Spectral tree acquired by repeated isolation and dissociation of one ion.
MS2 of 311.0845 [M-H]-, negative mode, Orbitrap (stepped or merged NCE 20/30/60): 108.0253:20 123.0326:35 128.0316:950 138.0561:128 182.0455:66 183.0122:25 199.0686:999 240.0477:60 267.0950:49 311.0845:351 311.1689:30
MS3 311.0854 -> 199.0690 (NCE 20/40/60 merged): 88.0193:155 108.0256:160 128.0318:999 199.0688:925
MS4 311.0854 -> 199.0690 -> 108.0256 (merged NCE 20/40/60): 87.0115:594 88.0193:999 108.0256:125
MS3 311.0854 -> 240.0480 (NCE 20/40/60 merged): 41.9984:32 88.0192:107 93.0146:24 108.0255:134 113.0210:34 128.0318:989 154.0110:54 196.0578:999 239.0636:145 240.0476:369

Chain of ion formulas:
C14H13F2N2O4- -(C5H4O3)-> C9H9F2N2O- -(C3H6FNO)-> C6H3FN-
1. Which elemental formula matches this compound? C14H14F2N2O4
2. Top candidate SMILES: CN(CC(=O)Nc1cc(F)cc(F)c1)C(=O)C1CC1C(=O)O
